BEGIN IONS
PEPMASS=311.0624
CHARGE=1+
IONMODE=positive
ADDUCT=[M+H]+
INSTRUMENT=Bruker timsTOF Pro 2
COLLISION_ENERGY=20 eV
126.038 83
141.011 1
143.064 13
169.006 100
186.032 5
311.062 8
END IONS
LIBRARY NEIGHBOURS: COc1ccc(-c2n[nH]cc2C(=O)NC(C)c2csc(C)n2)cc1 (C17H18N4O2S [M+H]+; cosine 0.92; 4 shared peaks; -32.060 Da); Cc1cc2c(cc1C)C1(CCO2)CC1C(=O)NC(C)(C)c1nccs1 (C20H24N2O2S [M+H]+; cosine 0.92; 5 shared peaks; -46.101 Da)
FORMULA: C14H15ClN2O2S
FRAGMENTS: 169.006 C8H6ClO2+, 143.064 C6H11N2S+, 126.038 C6H8NS+
SMILES: Cc1cc(O)c(Cl)cc1C(=O)NC(C)(C)c1nccs1
